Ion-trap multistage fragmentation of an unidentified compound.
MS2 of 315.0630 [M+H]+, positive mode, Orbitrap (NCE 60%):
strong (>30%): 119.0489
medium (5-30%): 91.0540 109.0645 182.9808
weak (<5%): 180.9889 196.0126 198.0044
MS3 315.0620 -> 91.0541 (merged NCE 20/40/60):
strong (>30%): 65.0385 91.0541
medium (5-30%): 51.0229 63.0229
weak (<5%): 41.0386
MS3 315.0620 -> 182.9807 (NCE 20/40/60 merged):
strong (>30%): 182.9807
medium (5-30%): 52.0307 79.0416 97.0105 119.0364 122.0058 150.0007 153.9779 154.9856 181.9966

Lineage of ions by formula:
C16H15N2OS2+ -(C9H8N2OS2)-> C7H7+
formula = C16H14N2OS2
smiles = CSc1nc2ccc(NC(=O)c3ccccc3C)cc2s1
name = 2-methyl-N-[2-(methylsulfanyl)-1,3-benzothiazol-6-yl]benzamide
